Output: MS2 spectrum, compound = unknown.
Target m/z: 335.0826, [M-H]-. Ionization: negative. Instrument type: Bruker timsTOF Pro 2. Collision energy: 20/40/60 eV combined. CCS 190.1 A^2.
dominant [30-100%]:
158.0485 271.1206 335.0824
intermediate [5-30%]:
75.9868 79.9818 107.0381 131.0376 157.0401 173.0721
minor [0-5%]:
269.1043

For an [M-H]- ion, the uncharged species has mass 335.0826 + 1.0073 = 336.0899 Da.
With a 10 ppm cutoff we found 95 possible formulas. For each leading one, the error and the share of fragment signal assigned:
C9H19F3N4O2S2 -0.8 ppm, 97%
C11H17FN4O5S -1.5 ppm, 100%
C14H16N4O4S +1.9 ppm, 100%
C12H21N2O5PS -3.0 ppm, 97%
C13H21ClN2O4S -3.5 ppm, 86%
Fragment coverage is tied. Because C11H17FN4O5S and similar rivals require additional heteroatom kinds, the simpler C14H16N4O4S is chosen (+1.9 ppm; RDBE 9).
Sub-formulas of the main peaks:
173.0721 C10H9N2O-, loss of C4H6N2O3S
79.9818 H2NO2S-, loss of C14H13N3O2
75.9868 CH2NOS-, loss of C13H13N3O3
Here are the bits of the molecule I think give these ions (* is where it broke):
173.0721 *c1ccn(-c2ccc(OC)cc2)n1
79.9818 *S(N)(=O)=O
The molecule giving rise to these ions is C(=O)(c1ccn(-c2ccc(OC)cc2)n1)N1CC(S(N)(=O)=O)C1 (C14H16N4O4S).
